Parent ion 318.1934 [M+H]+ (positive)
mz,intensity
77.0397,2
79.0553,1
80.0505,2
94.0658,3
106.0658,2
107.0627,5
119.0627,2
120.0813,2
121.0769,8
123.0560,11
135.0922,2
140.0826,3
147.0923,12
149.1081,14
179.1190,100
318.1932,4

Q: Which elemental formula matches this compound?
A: C16H23N5O2
Q: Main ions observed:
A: 179.1190 C10H15N2O+, 149.1081 C9H13N2+, 147.0923 C9H11N2+
Q: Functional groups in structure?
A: amide, methoxy, imidazole, pyrazole
Q: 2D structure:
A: COCCn1ncc2c1C(NC(=O)c1nc(C)[nH]c1C)CCC2
Q: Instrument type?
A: Bruker timsTOF Pro 2
Q: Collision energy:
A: stepped 20/40/60 eV
Q: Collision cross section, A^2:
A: 179.6
